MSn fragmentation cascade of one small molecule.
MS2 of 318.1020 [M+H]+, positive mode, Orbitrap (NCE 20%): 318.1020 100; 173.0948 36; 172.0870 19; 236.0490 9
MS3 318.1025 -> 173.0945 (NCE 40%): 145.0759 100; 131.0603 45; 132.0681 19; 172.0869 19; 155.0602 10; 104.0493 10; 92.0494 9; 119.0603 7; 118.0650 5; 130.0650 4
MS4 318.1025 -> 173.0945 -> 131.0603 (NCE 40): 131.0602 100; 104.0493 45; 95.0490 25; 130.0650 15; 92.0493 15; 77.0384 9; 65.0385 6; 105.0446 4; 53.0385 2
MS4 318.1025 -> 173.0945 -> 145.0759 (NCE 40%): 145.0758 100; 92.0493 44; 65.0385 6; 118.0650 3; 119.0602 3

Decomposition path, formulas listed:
C14H16N5O2S+ -(C4H5N2O2S)-> C10H11N3+ -(C2H4N)-> C8H7N2+
C14H16N5O2S+ -(C4H5N2O2S)-> C10H11N3+ -(CH2N)-> C9H9N2+
Determine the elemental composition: C14H15N5O2S. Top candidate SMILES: Cc1cc(NS(=O)(=O)c2cnn(C)c2)n(-c2ccccc2)n1.
